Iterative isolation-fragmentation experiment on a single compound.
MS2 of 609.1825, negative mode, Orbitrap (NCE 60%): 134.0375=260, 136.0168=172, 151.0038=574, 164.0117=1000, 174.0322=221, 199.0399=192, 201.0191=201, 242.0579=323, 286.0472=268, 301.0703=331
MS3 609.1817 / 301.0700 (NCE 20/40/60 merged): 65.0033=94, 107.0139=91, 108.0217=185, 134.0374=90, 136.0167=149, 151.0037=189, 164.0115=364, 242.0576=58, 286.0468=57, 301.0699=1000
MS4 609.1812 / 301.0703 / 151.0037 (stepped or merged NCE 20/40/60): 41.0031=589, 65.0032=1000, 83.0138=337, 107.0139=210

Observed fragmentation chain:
C28H33O15-, minus C12H20O9 gives C16H13O6-, minus C9H10O2 gives C7H3O4-
Note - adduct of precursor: [M-H]-
Proposed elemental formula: C28H34O15
Class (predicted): Flavonoids / Flavonoid glycosides
Biosynthetic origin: Shikimates and Phenylpropanoids; Flavonoids
What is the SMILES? O(C)c1ccc(C2CC(=O)c3c(O)cc(OC4OC(COC5OC(C)C(O)C(O)C5O)C(O)C(O)C4O)cc3O2)cc1O
Name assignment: hesperidin
